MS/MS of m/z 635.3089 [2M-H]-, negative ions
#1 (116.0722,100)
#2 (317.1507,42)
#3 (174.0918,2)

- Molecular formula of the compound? C17H22N2O4
- Annotate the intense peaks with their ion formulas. 317.1507 C17H21N2O4-, 116.0722 C5H10NO2-
- Candidate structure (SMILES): CCN(CCC(=O)O)C(=O)Cc1ccc(N2CCCC2=O)cc1
- MS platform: Bruker timsTOF Pro 2
- CE: 40 eV
- Collision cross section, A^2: 240.6
